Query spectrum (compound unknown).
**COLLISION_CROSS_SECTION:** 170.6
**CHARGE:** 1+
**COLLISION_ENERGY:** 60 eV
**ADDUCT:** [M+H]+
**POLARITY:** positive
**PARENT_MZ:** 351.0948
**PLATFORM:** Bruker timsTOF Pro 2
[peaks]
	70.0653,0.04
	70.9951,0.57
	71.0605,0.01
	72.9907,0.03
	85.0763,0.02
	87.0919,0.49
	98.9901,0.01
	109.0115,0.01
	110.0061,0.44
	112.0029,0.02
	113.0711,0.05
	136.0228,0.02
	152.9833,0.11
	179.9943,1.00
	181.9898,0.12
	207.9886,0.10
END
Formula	C15H18N4O2S2
Groups	amide, urea, piperazine, thiophene, thiazole
Smiles	CNC(=O)N1CCN(C(=O)Cc2csc(-c3ccsc3)n2)CC1
Name	N-methyl-4-{2-[2-(thiophen-3-yl)-1,3-thiazol-4-yl]acetyl}piperazine-1-carboxamide
